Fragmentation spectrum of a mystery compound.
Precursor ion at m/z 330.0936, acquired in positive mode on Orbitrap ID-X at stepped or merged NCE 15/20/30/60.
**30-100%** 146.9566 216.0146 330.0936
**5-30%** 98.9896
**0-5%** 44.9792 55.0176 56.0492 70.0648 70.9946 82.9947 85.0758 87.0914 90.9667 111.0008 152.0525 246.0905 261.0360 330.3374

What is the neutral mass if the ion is [M+H]+? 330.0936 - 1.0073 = 329.0863 Da.
34 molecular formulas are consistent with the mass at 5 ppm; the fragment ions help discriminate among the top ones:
C8H20ClN7OS2 +1.2 ppm, 99%
C13H19N3O3S2 -1.4 ppm, 100%
C11H19ClF2N3O2P -2.5 ppm, 82%
C13H19N3O3S2 is favoured by the fragmentation data (-1.4 ppm; RDBE 6).
Main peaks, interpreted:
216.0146 C8H10NO2S2+, loss of C5H10N2O
146.9566 C4H3O2S2+, loss of C9H17N3O
82.9947 C4H3S+, loss of C9H17N3O3S
Structural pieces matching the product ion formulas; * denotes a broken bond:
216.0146 *C1CCCN1S(=O)(=O)c1cccs1
146.9566 *S(=O)(=O)c1cccs1
82.9947 *c1cccs1
Identified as O=C(C1CCCN1S(=O)(=O)c1cccs1)N1CCNCC1 (molecular formula C13H19N3O3S2).
A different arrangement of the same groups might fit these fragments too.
